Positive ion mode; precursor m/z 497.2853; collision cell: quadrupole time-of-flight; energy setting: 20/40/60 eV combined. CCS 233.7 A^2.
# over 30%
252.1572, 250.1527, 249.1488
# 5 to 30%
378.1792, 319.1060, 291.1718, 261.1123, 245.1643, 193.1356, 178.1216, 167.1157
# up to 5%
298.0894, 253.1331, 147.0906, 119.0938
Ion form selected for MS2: [2M+H]+. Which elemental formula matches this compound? C11H16N6O. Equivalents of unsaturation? 7. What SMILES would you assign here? CCOCC1CCN(c2ccc3nnnn3n2)C1.
